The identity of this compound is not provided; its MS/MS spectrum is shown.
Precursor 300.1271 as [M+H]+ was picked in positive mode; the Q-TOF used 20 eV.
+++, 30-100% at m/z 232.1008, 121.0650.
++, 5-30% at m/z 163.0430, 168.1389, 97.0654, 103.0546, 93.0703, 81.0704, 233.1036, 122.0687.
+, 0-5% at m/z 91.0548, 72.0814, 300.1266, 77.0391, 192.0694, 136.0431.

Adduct [M+H]+ -> M = 300.1271 - 1.0073 = 299.1198 Da
10 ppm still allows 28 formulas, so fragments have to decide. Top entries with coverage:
C13H19FN3O2P -0.2 ppm, 93%
C12H15F2N5O2 +1.5 ppm, 90%
C14H21NO4S +2.3 ppm, 94%
C15H14FN5O +5.3 ppm, 85%
The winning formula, C14H21NO4S, shows a +2.3 ppm deviation and RDBE 5.
Main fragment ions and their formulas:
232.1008 C10H18NO3S+, loss of C4H4O
163.0430 C6H11O3S+, loss of C8H11NO
121.0650 C8H9O+, loss of C6H13NO3S
103.0546 C8H7+, loss of C6H15NO4S
97.0654 C6H9O+, loss of C8H13NO3S
93.0703 C7H9+, loss of C7H13NO4S
81.0704 C6H9+, loss of C8H13NO4S
Each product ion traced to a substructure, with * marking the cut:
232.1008 *C1CCCN1S(=O)(=O)CC1CCCCO1
163.0430 *S(=O)(=O)CC1CCCCO1
121.0650 *CCCC(*)c1ccco1
97.0654 *CC1CCCCO1
Solution: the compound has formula C14H21NO4S and SMILES C1CCC(CS(=O)(=O)N2CCCC2c2ccco2)OC1.
FYI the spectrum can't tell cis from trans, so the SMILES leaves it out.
